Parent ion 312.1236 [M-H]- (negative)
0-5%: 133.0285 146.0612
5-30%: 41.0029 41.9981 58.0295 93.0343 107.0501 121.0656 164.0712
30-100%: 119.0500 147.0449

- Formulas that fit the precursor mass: C18H19NO4 (-1.7 ppm), C13H28ClNOS2 (+2.5 ppm), C10H21ClFN5O3 (-2.6 ppm), C8H21Cl2N9 (+3.8 ppm), C11H25ClN3O3P (-4.2 ppm); 20 CHNOPSFCl formulas within 5 ppm
- What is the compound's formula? C18H19NO4
- Assign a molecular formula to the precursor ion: C18H18NO4-
- Do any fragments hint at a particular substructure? 41.9981 = cyanate
- Structure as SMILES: C1Oc2ccc(CCNC(=O)c3ccccc3CCO)cc2O1
- Name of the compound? N-[2-(1,3-benzodioxol-5-yl)ethyl]-2-(2-hydroxyethyl)benzamide
- MS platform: Orbitrap ID-X
- Energy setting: 60% (normalized)
